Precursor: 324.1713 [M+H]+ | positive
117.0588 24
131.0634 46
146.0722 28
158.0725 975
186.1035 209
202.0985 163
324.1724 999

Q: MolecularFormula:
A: C19H21N3O2
Q: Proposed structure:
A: Cc1ccc(OCC(O)Cn2nccc2-c2cccnc2)c(C)c1
Q: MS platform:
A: Bruker timsTOF Pro 2
Q: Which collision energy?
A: 20/40/60 eV combined
Q: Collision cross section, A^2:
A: 170.8
